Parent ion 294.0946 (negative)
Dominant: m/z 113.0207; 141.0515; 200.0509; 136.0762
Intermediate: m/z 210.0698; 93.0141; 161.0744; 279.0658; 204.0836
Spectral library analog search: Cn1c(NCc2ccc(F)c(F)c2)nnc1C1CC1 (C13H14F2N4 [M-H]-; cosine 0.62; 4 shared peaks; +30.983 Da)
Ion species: [M-H]-
Candidate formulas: C15H15F2NO3 (-0.4 ppm), C18H17NOS (-4.1 ppm), C13H15ClFN5 (+6.4 ppm), C15H18FNO2S (-8.0 ppm); 33 CHNOPSFCl formulas within 10 ppm
Predicted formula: C15H15F2NO3
Top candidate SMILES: CC(c1cc(F)ccc1F)N(C)Cc1ccc(C(=O)O)o1
Instrument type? Bruker timsTOF Pro 2
CE: 40 eV
Collision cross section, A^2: 194.4
